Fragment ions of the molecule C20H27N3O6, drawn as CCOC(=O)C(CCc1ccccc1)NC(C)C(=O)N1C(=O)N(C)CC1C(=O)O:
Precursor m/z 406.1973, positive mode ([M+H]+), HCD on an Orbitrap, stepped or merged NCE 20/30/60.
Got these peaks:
44.049 79 C2H6N+
45.033 39 C2H5O+
55.018 199 C3H3O+
56.049 156 C3H6N+
91.054 417 C7H7+
99.055 262 C4H7N2O+
102.055 100 C4H8NO2+
117.070 553 C9H9+
130.086 177 C6H12NO2+
134.096 84 C9H12N+
145.061 309 C5H9N2O3+
160.112 167 C11H14N+
188.107 50 C12H14NO+
199.071 370 C8H11N2O4+
206.118 39 C12H16NO2+
234.149 999 C14H20NO2+
261.123 33 C14H17N2O3+
262.143 26 C15H20NO3+
332.160 339 C17H22N3O4+
406.197 424 C20H28N3O6+
